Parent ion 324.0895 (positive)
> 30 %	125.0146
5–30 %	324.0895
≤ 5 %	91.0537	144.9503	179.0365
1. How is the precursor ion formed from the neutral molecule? [M+H]+
2. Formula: C18H14ClN3O
3. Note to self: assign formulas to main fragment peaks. 125.0146 C7H6Cl+
4. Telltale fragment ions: 125.0146 = chlorobenzyl
5. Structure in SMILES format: N#Cc1nc(Cc2ccccc2)oc1NCc1ccccc1Cl
6. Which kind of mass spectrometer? Orbitrap ID-X
7. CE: NCE 30
